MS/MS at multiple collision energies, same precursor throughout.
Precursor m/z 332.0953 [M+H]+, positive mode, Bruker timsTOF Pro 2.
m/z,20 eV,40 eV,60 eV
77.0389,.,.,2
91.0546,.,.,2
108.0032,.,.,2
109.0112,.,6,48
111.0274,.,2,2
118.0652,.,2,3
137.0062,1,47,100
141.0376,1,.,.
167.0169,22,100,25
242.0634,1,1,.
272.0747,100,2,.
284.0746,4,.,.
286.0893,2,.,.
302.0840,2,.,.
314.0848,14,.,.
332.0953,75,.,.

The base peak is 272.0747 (C15H14NO2S+) when the collision energy is low and 137.0062 (C7H5OS+) when it is high.
FORMULA: C17H17NO4S
SMILES: O=C(O)CCc1ccc(NC(=O)c2cc3c(s2)CCOC3)cc1
